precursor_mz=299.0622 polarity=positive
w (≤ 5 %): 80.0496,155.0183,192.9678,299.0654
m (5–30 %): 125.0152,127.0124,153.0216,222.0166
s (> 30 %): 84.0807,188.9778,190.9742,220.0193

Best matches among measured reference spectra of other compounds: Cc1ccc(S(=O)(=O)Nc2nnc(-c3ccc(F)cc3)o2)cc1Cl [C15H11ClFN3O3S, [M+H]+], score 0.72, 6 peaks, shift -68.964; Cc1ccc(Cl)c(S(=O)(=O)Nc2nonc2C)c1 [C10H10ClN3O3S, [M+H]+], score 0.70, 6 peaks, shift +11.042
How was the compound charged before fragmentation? [M+H]+
Q: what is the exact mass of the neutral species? 298.0543
Chemical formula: C13H15ClN2O2S
Q: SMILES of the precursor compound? Cc1ccc(Cl)c(S(=O)(=O)N(C)C2(C#N)CCC2)c1
Instrument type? Bruker timsTOF Pro 2
Which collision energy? 20 eV
Collision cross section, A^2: 172.2
